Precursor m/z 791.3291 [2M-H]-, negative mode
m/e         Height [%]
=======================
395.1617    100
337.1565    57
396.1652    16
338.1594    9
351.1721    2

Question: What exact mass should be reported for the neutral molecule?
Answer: 396.1685
Question: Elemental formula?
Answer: C22H24N2O5
Question: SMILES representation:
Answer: C(=O)(O)COc1ccc(CCNC(=O)c2cc(C)ccc2N2CCCC2=O)cc1
Question: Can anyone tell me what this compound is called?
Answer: 2-[4-(2-{[5-methyl-2-(2-oxopyrrolidin-1-yl)phenyl]formamido}ethyl)phenoxy]acetic acid
Question: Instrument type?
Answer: Bruker timsTOF Pro 2
Question: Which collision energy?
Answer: stepped 20/40/60 eV
Question: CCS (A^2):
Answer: 266.9
